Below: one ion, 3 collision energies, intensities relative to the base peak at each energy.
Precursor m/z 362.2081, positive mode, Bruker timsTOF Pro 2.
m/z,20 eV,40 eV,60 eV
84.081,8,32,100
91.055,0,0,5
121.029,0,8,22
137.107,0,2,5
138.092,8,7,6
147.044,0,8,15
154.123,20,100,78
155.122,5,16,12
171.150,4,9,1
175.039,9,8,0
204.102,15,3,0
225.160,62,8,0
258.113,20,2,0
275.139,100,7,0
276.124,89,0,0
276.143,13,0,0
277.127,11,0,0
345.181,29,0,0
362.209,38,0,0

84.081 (C5H10N+) becomes the base peak at high energy, while 275.139 (C15H19N2O3+) holds that role at low energy.
Anyone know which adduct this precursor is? [M+H]+. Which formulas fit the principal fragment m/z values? 345.181 C19H25N2O4+; 275.139 C15H19N2O3+; 258.113 C15H16NO3+; 225.160 C12H21N2O2+; 204.102 C12H14NO2+; 154.123 C9H16NO+; 147.044 C9H7O2+; 121.029 C7H5O2+. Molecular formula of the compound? C19H27N3O4. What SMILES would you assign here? CCCC(=O)NC1CCCN(C(=O)CCOc2ccccc2C(N)=O)C1.
